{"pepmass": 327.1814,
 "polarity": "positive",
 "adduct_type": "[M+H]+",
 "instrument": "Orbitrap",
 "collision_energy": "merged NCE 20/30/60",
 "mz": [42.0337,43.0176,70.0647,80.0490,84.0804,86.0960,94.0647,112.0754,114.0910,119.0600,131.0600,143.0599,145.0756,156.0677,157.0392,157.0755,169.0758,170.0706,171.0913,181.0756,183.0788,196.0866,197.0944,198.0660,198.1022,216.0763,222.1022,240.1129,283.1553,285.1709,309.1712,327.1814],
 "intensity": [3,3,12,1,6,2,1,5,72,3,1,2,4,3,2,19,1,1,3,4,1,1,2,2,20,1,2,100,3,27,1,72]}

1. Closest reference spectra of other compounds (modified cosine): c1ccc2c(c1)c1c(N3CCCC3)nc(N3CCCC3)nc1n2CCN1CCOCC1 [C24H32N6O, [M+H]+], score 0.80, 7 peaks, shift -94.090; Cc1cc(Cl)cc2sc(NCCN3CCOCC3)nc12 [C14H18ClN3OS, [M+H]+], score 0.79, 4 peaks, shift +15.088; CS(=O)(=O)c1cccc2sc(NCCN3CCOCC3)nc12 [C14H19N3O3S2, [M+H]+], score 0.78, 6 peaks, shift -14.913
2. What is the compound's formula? C18H22N4O2
3. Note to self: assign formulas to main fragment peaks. 285.1709 C16H21N4O+; 240.1129 C14H14N3O+; 114.0910 C6H12NO+
4. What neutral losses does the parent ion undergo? C4H9NO (morpholine) to 240.1129
5. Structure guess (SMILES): CC(=O)c1c(C)nn2c3ccccc3n(CCN3CCOCC3)c12
